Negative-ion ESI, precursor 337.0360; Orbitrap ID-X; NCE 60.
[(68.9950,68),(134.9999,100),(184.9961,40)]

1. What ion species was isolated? [M-H]-
2. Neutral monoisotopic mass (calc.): 338.0434
3. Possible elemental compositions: C16H10ClF3N2O (-0.3 ppm), C11H16ClN2O6P (-0.5 ppm), C10H14F4O6S (-4.3 ppm); 62 CHNOPSFCl formulas within 5 ppm
4. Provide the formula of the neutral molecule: C16H10ClF3N2O
